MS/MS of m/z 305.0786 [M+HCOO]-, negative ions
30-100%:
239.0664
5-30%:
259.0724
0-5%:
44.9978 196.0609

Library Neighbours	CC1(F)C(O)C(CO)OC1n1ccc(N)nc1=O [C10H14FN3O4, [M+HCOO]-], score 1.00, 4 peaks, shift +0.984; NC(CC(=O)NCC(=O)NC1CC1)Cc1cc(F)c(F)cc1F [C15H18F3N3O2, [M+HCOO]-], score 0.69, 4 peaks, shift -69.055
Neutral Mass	260.0808
Formula	C10H13FN2O5
Precursor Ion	C11H14FN2O7-
Class	Nucleosides, nucleotides, and analogues > Pyrimidine nucleosides > Pyrimidine 2-deoxyribonucleosides
Smiles	CC1(F)C(O)C(CO)OC1n1ccc(=O)[nH]c1=O
Instrument	Orbitrap ID-X
Collision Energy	NCE 15
